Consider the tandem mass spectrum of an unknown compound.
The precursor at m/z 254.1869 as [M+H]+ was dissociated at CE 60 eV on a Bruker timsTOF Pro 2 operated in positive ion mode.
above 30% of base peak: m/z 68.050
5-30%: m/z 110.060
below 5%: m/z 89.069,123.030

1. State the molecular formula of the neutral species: C13H23N3O2
2. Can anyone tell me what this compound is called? N-tert-butyl-2-{[(3,5-dimethyl-1,2-oxazol-4-yl)methyl](methyl)amino}acetamide
3. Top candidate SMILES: CC(C)(C)NC(=O)CN(C)Cc1c(C)noc1C
